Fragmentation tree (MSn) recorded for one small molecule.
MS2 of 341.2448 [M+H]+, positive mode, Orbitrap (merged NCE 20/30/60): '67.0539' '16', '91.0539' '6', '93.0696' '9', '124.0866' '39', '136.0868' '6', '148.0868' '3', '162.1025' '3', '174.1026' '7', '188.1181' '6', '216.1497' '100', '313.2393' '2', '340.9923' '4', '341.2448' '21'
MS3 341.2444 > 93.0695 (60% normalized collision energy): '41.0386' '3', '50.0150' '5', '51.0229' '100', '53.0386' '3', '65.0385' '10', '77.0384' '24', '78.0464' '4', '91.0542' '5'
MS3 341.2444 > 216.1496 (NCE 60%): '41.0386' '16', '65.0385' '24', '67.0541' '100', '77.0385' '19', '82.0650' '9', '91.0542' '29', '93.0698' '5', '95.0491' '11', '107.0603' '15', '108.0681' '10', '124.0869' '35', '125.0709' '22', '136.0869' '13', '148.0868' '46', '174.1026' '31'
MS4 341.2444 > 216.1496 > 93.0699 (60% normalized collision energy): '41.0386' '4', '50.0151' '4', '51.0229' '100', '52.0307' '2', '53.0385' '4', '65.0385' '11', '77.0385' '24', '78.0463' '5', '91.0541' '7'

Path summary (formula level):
C19H29N6+ -(C12H20N6)-> C7H9+
C19H29N6+ -(C6H11N3)-> C13H18N3+ -(C6H9N3)-> C7H9+
- Formula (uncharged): C19H28N6
- Structure, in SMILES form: Cc1cc(C)nc(N2C3CCC2CC(n2cc(C(C)(C)C)nn2)C3)n1
